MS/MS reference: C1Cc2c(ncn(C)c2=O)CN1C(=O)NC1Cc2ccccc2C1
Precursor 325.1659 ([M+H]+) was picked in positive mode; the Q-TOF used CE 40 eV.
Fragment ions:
# major [over 30%]
92.0502, 117.0706, 137.0718, 149.0724, 192.0779
# moderate [5 to 30%]
80.0502, 108.0449, 115.0549, 164.0824, 166.0982
# minor [up to 5%]
91.0544, 96.0454, 109.0767, 121.0774, 123.0570, 125.0713, 151.0507
